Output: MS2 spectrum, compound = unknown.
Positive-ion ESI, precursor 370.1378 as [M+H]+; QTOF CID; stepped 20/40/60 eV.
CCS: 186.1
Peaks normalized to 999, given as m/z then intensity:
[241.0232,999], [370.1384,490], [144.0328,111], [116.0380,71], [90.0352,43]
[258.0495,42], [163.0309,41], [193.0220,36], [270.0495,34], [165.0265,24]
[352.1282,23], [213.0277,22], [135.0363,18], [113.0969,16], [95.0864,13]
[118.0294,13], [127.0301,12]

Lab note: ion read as [M+H]+, so M = 370.1378 - 1.0073 = 369.1305 Da.
Mass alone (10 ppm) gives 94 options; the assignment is C17H18F3N3O3, error +1.3 ppm, RDBE 9.
Which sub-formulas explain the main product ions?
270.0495 C11H7F3N3O2+, loss of C6H12O
258.0495 C10H7F3N3O2+, loss of C7H12O
241.0232 C10H4F3N2O2+, loss of C7H15NO
Parts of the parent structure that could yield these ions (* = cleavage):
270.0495 *CNC(=O)c1cccc(-c2noc(C(F)(F)F)n2)c1
258.0495 *NC(=O)c1cccc(-c2noc(C(F)(F)F)n2)c1
241.0232 *C(=O)c1cccc(-c2noc(C(F)(F)F)n2)c1
Hit: N-[(4-methyloxan-4-yl)methyl]-3-[5-(trifluoromethyl)-1,2,4-oxadiazol-3-yl]benzamide, C17H18F3N3O3, C1CC(C)(CNC(=O)c2cccc(-c3noc(C(F)(F)F)n3)c2)CCO1
